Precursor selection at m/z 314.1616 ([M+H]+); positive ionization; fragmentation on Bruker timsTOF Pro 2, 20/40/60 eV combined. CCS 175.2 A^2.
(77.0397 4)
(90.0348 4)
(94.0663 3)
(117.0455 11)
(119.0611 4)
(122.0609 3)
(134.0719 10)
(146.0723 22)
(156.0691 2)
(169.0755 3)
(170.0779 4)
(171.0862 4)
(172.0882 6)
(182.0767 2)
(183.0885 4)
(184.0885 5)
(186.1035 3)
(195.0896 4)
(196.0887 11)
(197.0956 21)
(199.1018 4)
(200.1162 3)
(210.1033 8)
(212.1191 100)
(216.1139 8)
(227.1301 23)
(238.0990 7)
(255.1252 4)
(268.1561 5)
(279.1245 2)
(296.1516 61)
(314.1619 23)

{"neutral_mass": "313.1539", "formula": "C16H19N5O2", "precursor_ion": "C16H20N5O2+", "fragments": "296.1516 C16H18N5O+, 227.1301 C13H15N4+, 212.1191 C13H14N3+, 196.0887 C12H10N3+, 146.0723 C8H8N3+", "smiles": "Cc1ccc(C#N)c(N2CCCC(O)(Cc3nc(C)no3)C2)n1"}
